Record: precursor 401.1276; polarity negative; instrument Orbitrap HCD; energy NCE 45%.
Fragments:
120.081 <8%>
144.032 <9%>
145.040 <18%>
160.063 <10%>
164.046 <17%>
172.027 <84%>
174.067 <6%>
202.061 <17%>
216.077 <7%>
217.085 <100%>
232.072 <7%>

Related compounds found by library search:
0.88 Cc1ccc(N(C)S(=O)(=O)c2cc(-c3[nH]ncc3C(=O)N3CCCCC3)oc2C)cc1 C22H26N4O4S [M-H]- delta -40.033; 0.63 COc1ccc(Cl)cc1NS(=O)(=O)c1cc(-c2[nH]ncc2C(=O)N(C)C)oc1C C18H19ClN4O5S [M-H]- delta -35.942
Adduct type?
[M-H]-
What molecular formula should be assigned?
C19H22N4O4S
Structural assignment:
CCN(c1ccccc1)S(=O)(=O)c1cc(-c2[nH]ncc2C(=O)N(C)C)oc1C
Library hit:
5-{4-[ETHYL(PHENYL)SULFAMOYL]-5-METHYLFURAN-2-YL}-N,N-DIMETHYL-1H-PYRAZOLE-4-CARBOXAMIDE
